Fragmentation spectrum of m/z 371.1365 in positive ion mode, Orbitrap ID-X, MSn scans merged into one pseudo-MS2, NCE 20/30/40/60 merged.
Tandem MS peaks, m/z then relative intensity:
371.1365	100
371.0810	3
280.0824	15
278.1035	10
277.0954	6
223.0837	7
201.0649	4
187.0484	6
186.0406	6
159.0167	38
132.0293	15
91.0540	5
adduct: [M+Na]+
neutral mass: 348.1474
candidate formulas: C21H20N2O3 (-0.3 ppm), C11H18F2N8O3 (+0.8 ppm), C11H26F2N4O2S2 (+2.2 ppm), C15H26Cl2N4O (-3.1 ppm), C16H20F4N2O2 (+3.4 ppm); 32 CHNOPSFCl formulas within 5 ppm
formula: C21H20N2O3
precursor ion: C21H20N2NaO3+
diagnostic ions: 91.0540 = benzyl/tropylium
smiles: c1cccc(COc2cccnc2NC(=O)C(C)Oc2ccccc2)c1
name: N-[3-(benzyloxy)-2-pyridinyl]-2-phenoxypropanamide
